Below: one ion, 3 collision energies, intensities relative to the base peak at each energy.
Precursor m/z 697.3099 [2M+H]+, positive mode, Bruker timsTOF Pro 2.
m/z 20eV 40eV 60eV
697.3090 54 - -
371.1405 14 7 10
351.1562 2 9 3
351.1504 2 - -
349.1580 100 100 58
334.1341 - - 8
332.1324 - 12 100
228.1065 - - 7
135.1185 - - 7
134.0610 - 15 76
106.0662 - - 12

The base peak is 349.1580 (C18H25N2O3S+) when the collision energy is low and 332.1324 (C18H22NO3S+) when it is high.
Which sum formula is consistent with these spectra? C18H24N2O3S
Candidate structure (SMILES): c1cc(CN2C3CC4CCC3(CS2(=O)=O)C4(C)C)ccc1C(N)=O
